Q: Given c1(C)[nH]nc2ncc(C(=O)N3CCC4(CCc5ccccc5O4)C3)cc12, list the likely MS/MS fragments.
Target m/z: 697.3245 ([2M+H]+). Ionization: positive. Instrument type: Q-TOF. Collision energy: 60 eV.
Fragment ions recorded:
30-100%: 162.067 [C8H8N3O+]	349.166 [C20H21N4O2+]
5-30%: 160.052 [C8H6N3O+]
